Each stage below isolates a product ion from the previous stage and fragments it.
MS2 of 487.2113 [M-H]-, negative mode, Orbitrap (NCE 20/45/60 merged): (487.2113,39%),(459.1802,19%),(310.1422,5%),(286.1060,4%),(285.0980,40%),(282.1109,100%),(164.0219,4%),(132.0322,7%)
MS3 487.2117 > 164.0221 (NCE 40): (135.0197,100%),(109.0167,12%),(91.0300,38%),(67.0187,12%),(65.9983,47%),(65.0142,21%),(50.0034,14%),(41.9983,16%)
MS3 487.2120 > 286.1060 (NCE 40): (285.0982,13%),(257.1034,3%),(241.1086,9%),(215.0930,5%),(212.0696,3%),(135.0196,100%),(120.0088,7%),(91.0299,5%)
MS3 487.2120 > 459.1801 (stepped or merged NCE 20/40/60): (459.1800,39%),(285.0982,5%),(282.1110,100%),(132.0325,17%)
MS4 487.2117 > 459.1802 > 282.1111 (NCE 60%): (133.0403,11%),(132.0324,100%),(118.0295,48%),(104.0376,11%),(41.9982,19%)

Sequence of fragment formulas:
C23H31N6O4S- -(C2H4)-> C21H27N6O4S-
FORMULA	C23H32N6O4S
SMILES	CCCc1nc(C)c2c(=O)nc(-c3cc(S(=O)(=O)N4CCN(CC)CC4)ccc3OCC)[nH]n12
NAME	2-[2-ethoxy-5-(4-ethylpiperazin-1-yl)sulfonylphenyl]-5-methyl-7-propyl-1H-imidazo[5,1-f][1,2,4]triazin-4-one
